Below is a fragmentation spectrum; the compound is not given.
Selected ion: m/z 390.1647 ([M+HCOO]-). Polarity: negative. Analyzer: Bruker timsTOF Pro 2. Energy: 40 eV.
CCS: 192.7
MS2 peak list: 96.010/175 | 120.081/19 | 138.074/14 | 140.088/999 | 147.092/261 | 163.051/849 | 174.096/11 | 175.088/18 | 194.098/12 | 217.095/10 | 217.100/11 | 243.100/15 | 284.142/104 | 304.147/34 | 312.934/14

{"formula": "C16H22F3N3O2", "smiles": "O=C(CCc1nc(C2CC2)no1)NC1CCCCC1CC(F)(F)F"}
